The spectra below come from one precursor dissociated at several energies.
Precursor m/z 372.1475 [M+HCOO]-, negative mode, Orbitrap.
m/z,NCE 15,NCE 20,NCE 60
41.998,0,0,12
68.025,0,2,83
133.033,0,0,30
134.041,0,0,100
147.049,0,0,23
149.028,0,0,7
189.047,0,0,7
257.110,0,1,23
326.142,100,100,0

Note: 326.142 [C17H17FN5O-] is the top peak at low CE, replaced by 134.041 [C8H5FN-] once the energy is high.
Fragments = 326.142 C17H17FN5O-; 257.110 C15H14FN2O-; 134.041 C8H5FN-; 133.033 C8H4FN-; 68.025 C2H2N3-; 41.998 CNO-
Formula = C17H18FN5O
Smiles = O=C(c1cc2cc(F)ccc2[nH]1)N1CCCC(Cn2ccnn2)C1
